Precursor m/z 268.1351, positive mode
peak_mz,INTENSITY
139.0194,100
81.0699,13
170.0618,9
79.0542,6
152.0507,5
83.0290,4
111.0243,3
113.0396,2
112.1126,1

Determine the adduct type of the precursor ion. [M+H]+
Exact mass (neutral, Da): 267.1271
State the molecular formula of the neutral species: C14H18FNO3
What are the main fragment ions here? 170.0618 C8H9FNO2+; 152.0507 C8H7FNO+; 139.0194 C7H4FO2+; 111.0243 C6H4FO+; 83.0290 C5H4F+; 81.0699 C6H9+; 79.0542 C6H7+
Elucidated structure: CN(C(=O)c1ccc(O)cc1F)C1CCC(O)CC1
Instrument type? Bruker timsTOF Pro 2
Collision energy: 40 eV
CCS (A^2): 160.8
